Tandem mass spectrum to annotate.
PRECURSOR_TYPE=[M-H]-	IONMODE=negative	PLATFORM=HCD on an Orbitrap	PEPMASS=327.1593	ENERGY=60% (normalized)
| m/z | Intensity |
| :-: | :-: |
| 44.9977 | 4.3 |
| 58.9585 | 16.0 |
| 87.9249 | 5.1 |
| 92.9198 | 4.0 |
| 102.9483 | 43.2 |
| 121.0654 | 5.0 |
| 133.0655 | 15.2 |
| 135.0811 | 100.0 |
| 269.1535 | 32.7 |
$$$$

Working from [M-H]-: M = 327.1593 + 1.0073 = 328.1666 Da.
Candidate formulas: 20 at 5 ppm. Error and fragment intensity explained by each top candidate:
C15H25ClN4O2 -0.1 ppm, 70%
C14H25N4O3P +0.5 ppm, 70%
C13H21FN6O3 +2.0 ppm, 70%
C20H24O4 -2.7 ppm, 70%
Fragment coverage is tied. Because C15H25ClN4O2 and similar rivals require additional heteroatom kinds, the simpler C20H24O4 is chosen (-2.7 ppm; RDBE 9).
MS2 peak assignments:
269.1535 C18H21O2-, loss of C2H2O2
135.0811 C9H11O-, loss of C11H12O3
133.0655 C9H9O-, loss of C11H14O3
121.0654 C8H9O-, loss of C12H14O3
44.9977 CHO2-, loss of C19H22O2
Which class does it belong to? Benzene and substituted derivatives / Diphenylmethanes
The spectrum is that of Sobetirome, C20H24O4, SMILES Cc1cc(OCC(=O)O)cc(C)c1Cc1ccc(O)c(C(C)C)c1.
